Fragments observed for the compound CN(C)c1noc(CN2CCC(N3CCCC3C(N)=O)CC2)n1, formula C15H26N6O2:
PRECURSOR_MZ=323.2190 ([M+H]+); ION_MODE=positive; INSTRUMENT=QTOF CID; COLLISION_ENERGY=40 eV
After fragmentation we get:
m/z 70.0650 (I=125) C4H8N+
m/z 96.0813 (I=999) C6H10N+
m/z 98.0718 (I=521) C4H8N3+
m/z 98.0968 (I=356) C6H12N+
m/z 126.0665 (I=882) C5H8N3O+
m/z 139.0868 (I=122) C7H11N2O+
m/z 167.1186 (I=317) C9H15N2O+
m/z 209.1405 (I=156) C10H17N4O+
CCS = 174.7
